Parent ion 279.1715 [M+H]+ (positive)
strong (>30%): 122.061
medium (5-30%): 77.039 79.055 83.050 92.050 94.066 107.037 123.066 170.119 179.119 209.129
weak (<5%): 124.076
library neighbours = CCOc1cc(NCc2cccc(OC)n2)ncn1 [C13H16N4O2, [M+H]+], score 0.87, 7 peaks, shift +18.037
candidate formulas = C12H23FN2O4 (+0.1 ppm), C14H27ClO3 (-2.3 ppm), C15H22N2O3 (+4.2 ppm); 13 CHNOPSFCl formulas within 10 ppm
formula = C15H22N2O3
fragments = 122.061 C7H8NO+, 94.066 C6H8N+, 77.039 C6H5+
rdbe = 6
smiles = COc1cccc(CN2CC(C)OC3(CCOC3)C2)n1
name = 9-[(6-methoxypyridin-2-yl)methyl]-7-methyl-2,6-dioxa-9-azaspiro[4.5]decane
instrument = Bruker timsTOF Pro 2
collision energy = 40 eV
